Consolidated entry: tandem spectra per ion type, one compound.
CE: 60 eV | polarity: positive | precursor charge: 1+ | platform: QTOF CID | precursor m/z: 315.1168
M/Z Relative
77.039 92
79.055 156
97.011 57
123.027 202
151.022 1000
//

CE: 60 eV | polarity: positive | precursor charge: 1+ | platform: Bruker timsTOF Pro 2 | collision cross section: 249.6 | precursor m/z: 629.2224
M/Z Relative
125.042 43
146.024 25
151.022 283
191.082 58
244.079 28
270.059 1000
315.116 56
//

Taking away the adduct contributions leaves 314.1095 from 315.1168 as [M+H]+; 314.1076 from 629.2224 as [2M+H]+.
FORMULA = C17H18N2O2S
FRAGMENTS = from the [M+H]+ precursor, 151.022 C8H7OS+, 123.027 C7H7S+, 97.011 C5H5S+, 79.055 C6H7+, 77.039 C6H5+
NAME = N-[3-(ethylcarbamoyl)phenyl]-4H,5H,6H-cyclopenta[b]thiophene-2-carboxamide
SMILES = c1c(NC(=O)c2cc3c(s2)CCC3)cccc1C(=O)NCC
